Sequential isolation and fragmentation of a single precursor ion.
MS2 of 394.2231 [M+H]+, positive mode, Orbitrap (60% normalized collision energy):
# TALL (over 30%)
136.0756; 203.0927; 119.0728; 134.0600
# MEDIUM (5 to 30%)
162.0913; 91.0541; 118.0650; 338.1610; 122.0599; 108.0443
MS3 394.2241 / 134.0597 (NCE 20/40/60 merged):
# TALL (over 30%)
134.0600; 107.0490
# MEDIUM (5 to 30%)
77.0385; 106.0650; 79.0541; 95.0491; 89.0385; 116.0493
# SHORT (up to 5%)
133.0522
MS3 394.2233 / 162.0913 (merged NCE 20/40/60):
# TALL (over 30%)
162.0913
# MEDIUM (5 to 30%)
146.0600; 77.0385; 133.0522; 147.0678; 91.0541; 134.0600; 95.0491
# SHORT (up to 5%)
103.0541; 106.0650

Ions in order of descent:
C22H28N5O2+, minus C14H20N4O gives C8H8NO+
C22H28N5O2+, minus C12H16N4O gives C10H12NO+
{"formula": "C22H27N5O2", "smiles": "CCC(C)n1ncn(-c2ccc(N3CCN(c4ccc(O)cc4)CC3)cc2)c1=O"}
